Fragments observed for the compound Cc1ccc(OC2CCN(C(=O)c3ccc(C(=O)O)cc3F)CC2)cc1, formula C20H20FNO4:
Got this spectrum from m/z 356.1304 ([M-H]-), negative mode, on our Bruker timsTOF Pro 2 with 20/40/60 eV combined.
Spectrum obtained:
dominant, >30%: 107.0506 [C7H7O-],312.1408 [C19H19FNO2-],356.1315 [C20H19FNO4-]
intermediate, 5-30%: 106.0431
minor, <5%: 105.0348 [C7H5O-]
Ion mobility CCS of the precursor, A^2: 202.4
